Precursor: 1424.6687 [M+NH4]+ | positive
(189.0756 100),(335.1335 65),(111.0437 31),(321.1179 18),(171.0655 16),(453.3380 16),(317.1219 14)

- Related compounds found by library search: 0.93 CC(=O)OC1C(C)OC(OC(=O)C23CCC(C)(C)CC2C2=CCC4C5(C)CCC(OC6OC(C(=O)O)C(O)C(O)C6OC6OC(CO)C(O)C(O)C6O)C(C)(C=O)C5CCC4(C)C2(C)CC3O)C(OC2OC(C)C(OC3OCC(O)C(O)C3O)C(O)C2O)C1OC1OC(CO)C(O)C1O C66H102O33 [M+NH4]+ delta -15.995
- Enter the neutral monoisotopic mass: 1406.6354
- Give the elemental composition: C66H102O32
- What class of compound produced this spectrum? Prenol lipids / Terpene glycosides
- What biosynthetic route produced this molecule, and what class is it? Terpenoids / Triterpenoids
- Proposed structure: CC(=O)OC1C(C)OC(OC(=O)C23CCC(C)(C)CC2C2=CCC4C5(C)CCC(OC6OC(C(=O)O)C(O)C(O)C6OC6OC(CO)C(O)C(O)C6O)C(C)(C=O)C5CCC4(C)C2(C)CC3)C(OC2OC(C)C(OC3OCC(O)C(O)C3O)C(O)C2O)C1OC1OC(CO)C(O)C1O
- Genus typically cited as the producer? Gypsophila
- Instrument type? Orbitrap ID-X
- Collision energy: NCE 15
